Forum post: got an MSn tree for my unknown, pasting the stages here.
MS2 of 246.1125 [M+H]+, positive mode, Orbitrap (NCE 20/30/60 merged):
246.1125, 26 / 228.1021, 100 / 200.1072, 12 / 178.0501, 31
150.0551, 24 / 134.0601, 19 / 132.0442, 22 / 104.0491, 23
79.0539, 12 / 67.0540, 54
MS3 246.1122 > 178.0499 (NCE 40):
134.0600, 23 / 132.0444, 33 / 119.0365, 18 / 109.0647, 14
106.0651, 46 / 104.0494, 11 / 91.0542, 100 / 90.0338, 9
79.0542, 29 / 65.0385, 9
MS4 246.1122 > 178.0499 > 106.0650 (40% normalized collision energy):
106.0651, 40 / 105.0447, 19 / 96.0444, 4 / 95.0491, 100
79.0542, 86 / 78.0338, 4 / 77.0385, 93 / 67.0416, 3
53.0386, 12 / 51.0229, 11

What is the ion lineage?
C14H16NO3+ -(C5H8)-> C9H8NO3+ -(C2O3)-> C7H8N+
Formula: C14H15NO3
Smiles: Cc1ccc(NC(=O)C2CC=CC2)cc1C(=O)O
